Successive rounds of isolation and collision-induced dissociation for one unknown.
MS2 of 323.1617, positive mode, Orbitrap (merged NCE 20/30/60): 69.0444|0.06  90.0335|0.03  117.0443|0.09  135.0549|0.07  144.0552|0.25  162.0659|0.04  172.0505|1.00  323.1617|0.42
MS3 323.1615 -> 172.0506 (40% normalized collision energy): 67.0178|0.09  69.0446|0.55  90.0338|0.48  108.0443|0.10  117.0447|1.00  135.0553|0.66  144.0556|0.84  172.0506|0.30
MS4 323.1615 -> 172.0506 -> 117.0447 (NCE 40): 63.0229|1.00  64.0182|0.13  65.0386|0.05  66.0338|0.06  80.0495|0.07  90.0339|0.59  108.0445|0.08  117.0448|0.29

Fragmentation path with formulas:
C17H19N6O+ -(C8H13N3)-> C9H6N3O+ -(C2HNO)-> C7H5N2+
Give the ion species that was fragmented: [M+H]+. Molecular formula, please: C17H18N6O. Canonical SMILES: O=C(c1ccc(-n2cccn2)nc1)N1CCCC(c2ccn[nH]2)C1.
